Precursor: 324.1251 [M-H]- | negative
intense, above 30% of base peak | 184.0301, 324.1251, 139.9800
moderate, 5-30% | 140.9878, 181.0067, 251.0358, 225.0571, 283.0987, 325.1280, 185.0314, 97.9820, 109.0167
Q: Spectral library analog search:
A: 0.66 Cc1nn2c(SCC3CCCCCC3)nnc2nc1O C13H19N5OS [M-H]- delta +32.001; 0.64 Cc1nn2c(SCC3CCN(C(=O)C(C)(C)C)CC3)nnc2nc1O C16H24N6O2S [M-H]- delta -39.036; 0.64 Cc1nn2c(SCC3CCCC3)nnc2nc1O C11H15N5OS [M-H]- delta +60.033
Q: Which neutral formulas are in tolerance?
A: C12H19N7O2S (+0.9 ppm), C11H20F5NO4 (+3.5 ppm), C11H24ClN5O2S (-4.8 ppm), C7H19F4N7OS (+4.9 ppm), C12H21F6NS (+7.6 ppm); 43 CHNOPSFCl formulas within 10 ppm
Q: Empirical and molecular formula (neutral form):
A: C12H19N7O2S
Q: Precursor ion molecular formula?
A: C12H18N7O2S-
Q: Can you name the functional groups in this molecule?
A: urea; thioether
Q: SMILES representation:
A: Cc1nn2c(SCCNC(=O)NC(C)(C)C)nnc2nc1O
Q: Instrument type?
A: Bruker timsTOF Pro 2
Q: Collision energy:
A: 20/40/60 eV combined
Q: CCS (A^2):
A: 171.4
